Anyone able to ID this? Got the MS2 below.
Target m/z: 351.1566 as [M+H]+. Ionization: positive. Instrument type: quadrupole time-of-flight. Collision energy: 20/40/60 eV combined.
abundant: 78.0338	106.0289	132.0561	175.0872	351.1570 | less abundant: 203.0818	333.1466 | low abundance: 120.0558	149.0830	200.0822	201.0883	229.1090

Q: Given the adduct [M+H]+, what is the neutral mass? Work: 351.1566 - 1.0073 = 350.1493 Da.
formula_candidates=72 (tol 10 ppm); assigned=C18H18N6O2; error=+0.6 ppm; rdbe=13
Major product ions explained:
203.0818 C11H11N2O2+, loss of C7H8N4
175.0872 C10H11N2O+, loss of C8H8N4O
132.0561 C7H6N3+, loss of C11H13N3O2
106.0289 C6H4NO+, loss of C12H15N5O
78.0338 C5H4N+, loss of C13H15N5O2
Substructures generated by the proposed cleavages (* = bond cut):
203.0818 *C(=O)C1CCCN1C(=O)c1ccccn1
175.0872 *C1CCCN1C(=O)c1ccccn1
132.0561 *Cc1nnc2ccccn12
106.0289 *C(=O)c1ccccn1
Matched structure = (2S)-1-(pyridine-2-carbonyl)-N-({[1,2,4]triazolo[4,3-a]pyridin-3-yl}methyl)pyrrolidine-2-carboxamide, C18H18N6O2, n1nc2ccccn2c1CNC(=O)C1CCCN1C(=O)c1ccccn1
